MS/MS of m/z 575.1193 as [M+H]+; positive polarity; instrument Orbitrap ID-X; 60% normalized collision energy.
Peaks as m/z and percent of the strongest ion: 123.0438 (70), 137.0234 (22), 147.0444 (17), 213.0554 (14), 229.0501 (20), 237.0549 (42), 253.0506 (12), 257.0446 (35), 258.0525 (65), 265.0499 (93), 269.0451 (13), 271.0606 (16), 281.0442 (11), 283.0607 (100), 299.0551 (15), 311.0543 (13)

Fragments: 283.0607 C16H11O5+, 265.0499 C16H9O4+, 258.0525 C14H10O5+, 257.0446 C14H9O5+, 237.0549 C15H9O3+, 229.0501 C13H9O4+, 137.0234 C7H5O3+, 123.0438 C7H7O2+
Formula: C30H22O12
Groups: lactone, phenol, alcohol, benzene ring
Smiles: O=C1Oc2cc(O)c3c(c2C12c1c(O)cc(O)cc1OC2c1ccc(O)c(O)c1)OC(c1ccc(O)c(O)c1)C(O)C3
Main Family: Pinaceae
